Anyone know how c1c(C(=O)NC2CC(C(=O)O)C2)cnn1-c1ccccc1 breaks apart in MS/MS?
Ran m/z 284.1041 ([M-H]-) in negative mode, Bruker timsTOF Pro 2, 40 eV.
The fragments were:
116.049;100%, 143.061;46% C9H7N2-, 92.050;27%, 118.066;17%
Collision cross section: 176.8
